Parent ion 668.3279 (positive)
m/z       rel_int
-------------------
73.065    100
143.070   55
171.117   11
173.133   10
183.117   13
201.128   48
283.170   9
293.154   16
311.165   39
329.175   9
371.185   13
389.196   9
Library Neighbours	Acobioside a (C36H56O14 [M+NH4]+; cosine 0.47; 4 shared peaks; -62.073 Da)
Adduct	[M+NH4]+
Neutral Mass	650.2938
Formula	C33H46O13
Class	Pentacarboxylic acids and derivatives
Np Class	Terpenoids > Diterpenoids > Colensane and Clerodane diterpenoids
Smiles	CC(=O)OC1CC2C(C)(C3CC4C=COC4O3)C(C)CC(OC(C)=O)C2(COC(C)=O)C2(CO2)C1OC(=O)C(C)(CC)OC(C)=O
Name	Clerodendrin b acetate
Reported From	Volkameria inermis
Instrument	Orbitrap ID-X
Collision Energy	NCE 20
